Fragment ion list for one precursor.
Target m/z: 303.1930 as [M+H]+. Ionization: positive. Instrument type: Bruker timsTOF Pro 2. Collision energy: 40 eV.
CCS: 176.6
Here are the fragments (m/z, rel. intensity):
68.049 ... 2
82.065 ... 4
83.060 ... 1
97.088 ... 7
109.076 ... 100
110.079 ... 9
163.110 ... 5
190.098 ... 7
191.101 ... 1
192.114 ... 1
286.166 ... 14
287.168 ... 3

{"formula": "C15H22N6O", "smiles": "Cn1cc(CCN2CCCC(c3cc(C(N)=O)[nH]n3)C2)cn1"}
